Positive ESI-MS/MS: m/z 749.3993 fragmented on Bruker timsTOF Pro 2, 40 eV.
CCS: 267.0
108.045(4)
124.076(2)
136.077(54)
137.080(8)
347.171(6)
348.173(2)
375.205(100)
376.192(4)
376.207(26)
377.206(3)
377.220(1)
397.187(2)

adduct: [2M+H]+
formula: C19H26N4O4
fragments: 347.171 C17H23N4O4+, 136.077 C8H10NO+, 108.045 C6H6NO+
smiles: CCOc1ncccc1CNC(=O)CN1C(=O)NC2(CCCCC2C)C1=O
